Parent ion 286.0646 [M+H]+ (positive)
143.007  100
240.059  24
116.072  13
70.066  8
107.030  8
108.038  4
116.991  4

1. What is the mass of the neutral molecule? 285.0568
2. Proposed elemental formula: C13H13ClFNO3
3. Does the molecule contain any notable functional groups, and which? carboxylic acid; amide; benzene ring; aryl fluoride; aryl chloride
4. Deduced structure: O=C(Cc1c(F)cccc1Cl)NC1(C(=O)O)CCC1
5. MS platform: Bruker timsTOF Pro 2
6. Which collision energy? 20/40/60 eV combined
7. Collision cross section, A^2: 155.6
